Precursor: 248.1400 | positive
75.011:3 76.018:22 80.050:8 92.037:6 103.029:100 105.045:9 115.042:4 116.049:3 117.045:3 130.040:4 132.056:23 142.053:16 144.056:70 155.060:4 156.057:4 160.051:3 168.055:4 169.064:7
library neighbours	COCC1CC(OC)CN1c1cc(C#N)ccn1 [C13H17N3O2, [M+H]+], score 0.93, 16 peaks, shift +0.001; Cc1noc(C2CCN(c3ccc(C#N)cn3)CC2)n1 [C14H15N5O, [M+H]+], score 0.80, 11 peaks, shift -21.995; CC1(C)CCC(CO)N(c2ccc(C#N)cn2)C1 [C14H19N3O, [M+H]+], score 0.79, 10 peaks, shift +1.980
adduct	[M+H]+
candidate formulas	C10H18FN3O3 (-2.0 ppm), C13H17N3O2 (+2.6 ppm), C11H22NO3P (-4.1 ppm), C8H17F4N3O (+7.9 ppm); 6 CHNOPSFCl formulas within 10 ppm
formula	C13H17N3O2
smiles	COCC1CC(OC)CN1c1ccc(C#N)cn1
instrument	Bruker timsTOF Pro 2
collision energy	60 eV
ccs	156.4
